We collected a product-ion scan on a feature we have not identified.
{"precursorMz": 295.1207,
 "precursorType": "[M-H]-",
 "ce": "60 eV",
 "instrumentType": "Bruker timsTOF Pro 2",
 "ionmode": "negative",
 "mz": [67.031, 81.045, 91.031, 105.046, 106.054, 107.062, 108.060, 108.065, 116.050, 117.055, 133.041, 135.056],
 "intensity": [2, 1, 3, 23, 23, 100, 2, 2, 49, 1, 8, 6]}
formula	C16H16N4O2
smiles	C1(NC(=O)c2ccc(C#N)cc2C)(c2ncc[nH]2)CCOC1
